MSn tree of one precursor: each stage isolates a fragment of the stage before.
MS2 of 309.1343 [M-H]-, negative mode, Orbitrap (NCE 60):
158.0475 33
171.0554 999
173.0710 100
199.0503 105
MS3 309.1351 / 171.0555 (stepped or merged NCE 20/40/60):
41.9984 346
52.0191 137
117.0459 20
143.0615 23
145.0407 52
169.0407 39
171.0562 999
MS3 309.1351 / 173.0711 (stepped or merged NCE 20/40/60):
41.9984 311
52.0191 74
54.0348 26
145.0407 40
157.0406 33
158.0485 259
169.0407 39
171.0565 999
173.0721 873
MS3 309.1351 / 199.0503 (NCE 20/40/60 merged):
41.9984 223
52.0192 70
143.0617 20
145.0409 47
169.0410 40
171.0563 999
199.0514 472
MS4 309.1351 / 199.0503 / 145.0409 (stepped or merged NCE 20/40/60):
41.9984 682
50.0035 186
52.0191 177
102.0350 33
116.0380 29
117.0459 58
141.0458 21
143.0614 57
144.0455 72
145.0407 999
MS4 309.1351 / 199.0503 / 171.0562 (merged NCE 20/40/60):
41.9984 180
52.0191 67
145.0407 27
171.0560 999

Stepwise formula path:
C17H17N4O2-, minus C7H10N2O gives C10H7N2O-
C17H17N4O2-, minus C7H8N2O gives C10H9N2O-
C17H17N4O2-, minus C6H10N2 gives C11H7N2O2-, minus C3H2O gives C8H5N2O-
C17H17N4O2-, minus C6H10N2 gives C11H7N2O2-, minus CO gives C10H7N2O-
Formula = C17H18N4O2
Smiles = Cn1cccc1CNC(=O)CCc1nc(=O)c2ccccc2[nH]1
